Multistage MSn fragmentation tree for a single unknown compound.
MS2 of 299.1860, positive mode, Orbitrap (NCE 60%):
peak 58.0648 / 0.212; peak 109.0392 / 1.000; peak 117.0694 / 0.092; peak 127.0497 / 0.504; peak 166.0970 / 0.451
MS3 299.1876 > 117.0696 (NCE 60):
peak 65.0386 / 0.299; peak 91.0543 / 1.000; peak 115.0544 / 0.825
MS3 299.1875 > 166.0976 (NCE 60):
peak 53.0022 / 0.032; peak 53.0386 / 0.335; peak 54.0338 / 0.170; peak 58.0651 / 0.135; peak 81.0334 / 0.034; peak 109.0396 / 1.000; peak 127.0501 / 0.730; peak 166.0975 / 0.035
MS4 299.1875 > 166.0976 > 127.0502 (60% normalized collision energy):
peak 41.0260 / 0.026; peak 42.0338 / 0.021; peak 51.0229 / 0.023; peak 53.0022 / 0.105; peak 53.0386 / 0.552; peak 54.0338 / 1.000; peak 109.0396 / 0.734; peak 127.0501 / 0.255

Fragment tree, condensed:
C17H23N4O+ -(C8H14N4O)-> C9H9+
C17H23N4O+ -(C9H11N)-> C8H12N3O+
Which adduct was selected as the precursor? [M+H]+
Write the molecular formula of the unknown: C17H22N4O
Compound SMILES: Cc1cc(C(=O)N2CCN(C)C(Cc3ccccc3)C2)n[nH]1
